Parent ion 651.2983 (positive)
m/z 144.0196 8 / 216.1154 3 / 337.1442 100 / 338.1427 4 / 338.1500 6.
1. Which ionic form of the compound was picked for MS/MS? [2M+Na]+
2. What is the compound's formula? C17H19FN4O
3. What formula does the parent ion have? C34H38F2N8NaO2+
4. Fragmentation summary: 144.0196 C7H2N3O+
5. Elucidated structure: CC1(Cc2ccc(F)cc2)CCCN1C(=O)Nc1ccnnc1
6. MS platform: Bruker timsTOF Pro 2
7. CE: 20/40/60 eV combined
8. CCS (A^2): 275.6
